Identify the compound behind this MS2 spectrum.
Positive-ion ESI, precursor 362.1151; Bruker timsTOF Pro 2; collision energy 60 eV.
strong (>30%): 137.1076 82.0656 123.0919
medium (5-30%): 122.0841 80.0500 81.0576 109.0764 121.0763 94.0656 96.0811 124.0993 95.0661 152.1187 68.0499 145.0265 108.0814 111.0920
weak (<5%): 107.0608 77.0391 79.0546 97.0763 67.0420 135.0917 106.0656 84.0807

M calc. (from [M+H]+): 362.1151 - 1.0073 = 361.1078 Da
Mass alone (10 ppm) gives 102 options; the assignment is C15H18F3N3O2S, error +1.8 ppm, RDBE 7.
Interpreting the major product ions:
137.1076 C8H13N2+, loss of C7H6F3NO2S
123.0919 C7H11N2+, loss of C8H8F3NO2S
122.0841 C7H10N2+, loss of C8H9F3NO2S
121.0763 C7H9N2+, loss of C8H10F3NO2S
109.0764 C6H9N2+, loss of C9H10F3NO2S
94.0656 C6H8N+, loss of C9H11F3N2O2S
80.0500 C5H6N+, loss of C10H13F3N2O2S
Substructure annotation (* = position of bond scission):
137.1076 *CCc1c(C)nn(C)c1C
123.0919 *Cc1c(C)nn(C)c1C
122.0841 *Cc1c(C)nn(C)c1C
121.0763 *Cc1c(C)nn(C)c1C
It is 2-(trifluoromethyl)-N-[2-(1,3,5-trimethyl-1H-pyrazol-4-yl)ethyl]benzene-1-sulfonamide, C15H18F3N3O2S; SMILES string c1cccc(S(=O)(=O)NCCc2c(C)nn(C)c2C)c1C(F)(F)F.
